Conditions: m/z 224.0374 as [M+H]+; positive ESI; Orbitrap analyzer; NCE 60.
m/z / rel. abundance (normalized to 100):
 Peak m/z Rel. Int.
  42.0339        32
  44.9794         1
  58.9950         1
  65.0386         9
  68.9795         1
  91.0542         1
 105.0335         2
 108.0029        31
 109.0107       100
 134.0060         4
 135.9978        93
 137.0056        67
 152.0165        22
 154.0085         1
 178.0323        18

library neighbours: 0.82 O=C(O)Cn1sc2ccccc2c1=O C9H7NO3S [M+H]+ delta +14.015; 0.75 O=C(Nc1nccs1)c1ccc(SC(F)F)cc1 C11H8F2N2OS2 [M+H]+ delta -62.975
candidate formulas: C8H11F2NS2 (+0.1 ppm), C10H9NO3S (-0.9 ppm), C8H3F2N5O (-2.0 ppm), C5H10ClN5OS (+3.0 ppm); 6 CHNOPSFCl formulas within 5 ppm
formula: C10H9NO3S
fragments: 178.0323 C9H8NOS+; 152.0165 C7H6NOS+; 134.0060 C7H4NS+
neutral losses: CH2O2 (formic acid (or H2O + CO)) to 178.0323
rdbe: 7
groups: carboxylic acid; benzene ring
smiles: CC(C(=O)O)n1sc2ccccc2c1=O
